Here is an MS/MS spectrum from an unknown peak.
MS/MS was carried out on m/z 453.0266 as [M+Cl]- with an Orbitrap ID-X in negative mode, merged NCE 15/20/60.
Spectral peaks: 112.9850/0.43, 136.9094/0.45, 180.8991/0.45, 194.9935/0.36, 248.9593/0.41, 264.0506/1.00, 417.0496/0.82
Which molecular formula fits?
C17H15Cl2F3N4O
Deduced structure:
O=C(Nc1cccc(Cl)c1)N1CCN(c2ncc(C(F)(F)F)cc2Cl)CC1
Structure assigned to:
4-[3-CHLORO-5-(TRIFLUOROMETHYL)PYRIDIN-2-YL]-N-(3-CHLOROPHENYL)PIPERAZINE-1-CARBOXAMIDE
